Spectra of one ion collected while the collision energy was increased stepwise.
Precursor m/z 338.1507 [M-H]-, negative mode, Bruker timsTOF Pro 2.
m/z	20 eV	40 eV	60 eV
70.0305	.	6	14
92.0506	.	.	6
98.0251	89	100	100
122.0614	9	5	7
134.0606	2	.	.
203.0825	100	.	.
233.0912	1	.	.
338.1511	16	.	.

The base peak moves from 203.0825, C11H11N2O2-, at the lowest energy to 98.0251, C4H4NO2-, at the highest.
Fragments: 203.0825 C11H11N2O2-; 98.0251 C4H4NO2-; 70.0305 C3H4NO-
Formula: C19H21N3O3
Name: N-[(4,6-dimethyl-2-oxo-1,2-dihydropyridin-3-yl)methyl]-5-oxo-1-phenylpyrrolidine-3-carboxamide
Smiles: Cc1cc(C)c(CNC(=O)C2CC(=O)N(c3ccccc3)C2)c(=O)[nH]1
